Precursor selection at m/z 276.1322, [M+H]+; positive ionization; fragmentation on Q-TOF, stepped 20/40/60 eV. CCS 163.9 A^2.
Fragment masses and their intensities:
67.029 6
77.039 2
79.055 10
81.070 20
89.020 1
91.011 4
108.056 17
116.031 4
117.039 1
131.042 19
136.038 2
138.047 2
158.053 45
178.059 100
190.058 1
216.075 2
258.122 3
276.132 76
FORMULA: C12H16F3N3O
GROUPS: alcohol; aniline nitrogen; pyrimidine; trifluoromethyl
NAME: (1r,4r)-4-{[4-methyl-6-(trifluoromethyl)pyrimidin-2-yl]amino}cyclohexan-1-ol
SMILES: Cc1cc(C(F)(F)F)nc(NC2CCC(O)CC2)n1
